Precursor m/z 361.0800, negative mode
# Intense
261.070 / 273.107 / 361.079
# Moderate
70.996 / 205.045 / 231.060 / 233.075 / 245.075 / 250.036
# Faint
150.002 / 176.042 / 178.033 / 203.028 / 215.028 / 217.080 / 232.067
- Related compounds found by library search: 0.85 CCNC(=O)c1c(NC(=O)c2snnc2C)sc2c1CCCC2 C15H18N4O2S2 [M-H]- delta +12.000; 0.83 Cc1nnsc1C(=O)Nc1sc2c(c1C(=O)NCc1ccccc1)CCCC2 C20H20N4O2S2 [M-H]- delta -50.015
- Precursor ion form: [M-H]-
- Formulas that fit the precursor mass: C12H15FN4O8 (-0.3 ppm), C16H18N4O2S2 (+0.4 ppm), C18H16F2N2O2S (-7.7 ppm); 131 CHNOPSFCl formulas within 10 ppm
- Which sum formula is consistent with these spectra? C16H18N4O2S2
- What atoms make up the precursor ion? C16H17N4O2S2-
- Note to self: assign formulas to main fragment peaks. 261.070 C13H13N2O2S-, 245.075 C13H13N2OS-, 233.075 C12H13N2OS-, 231.060 C12H11N2OS-, 205.045 C10H9N2OS-
- Present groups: amide; thiophene
- Structure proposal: C=CCNC(=O)c1c(NC(=O)c2snnc2C)sc2c1CCCC2
- Which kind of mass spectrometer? Bruker timsTOF Pro 2
- CE: 20/40/60 eV combined
- CCS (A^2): 184.3
